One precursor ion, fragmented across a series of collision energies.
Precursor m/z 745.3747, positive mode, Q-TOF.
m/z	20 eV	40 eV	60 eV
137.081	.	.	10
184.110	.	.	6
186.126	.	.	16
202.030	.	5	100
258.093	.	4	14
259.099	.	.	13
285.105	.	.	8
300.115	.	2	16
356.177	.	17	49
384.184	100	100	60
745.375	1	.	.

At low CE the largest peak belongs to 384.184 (C18H27N5NaOS+); by high CE, 202.030 (C9H9NNaOS+) is largest.
Q: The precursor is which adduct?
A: [2M+Na]+
Q: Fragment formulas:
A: 384.184 C18H27N5NaOS+, 258.093 C13H17NNaOS+, 202.030 C9H9NNaOS+, 186.126 C11H17NNa+
Q: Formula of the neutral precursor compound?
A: C18H27N5OS
Q: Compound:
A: N-benzyl-N-tert-butyl-2-{[1-(2-methylpropyl)-1H-1,2,3,4-tetrazol-5-yl]sulfanyl}acetamide
Q: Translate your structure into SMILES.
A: CC(C)Cn1nnnc1SCC(=O)N(Cc1ccccc1)C(C)(C)C
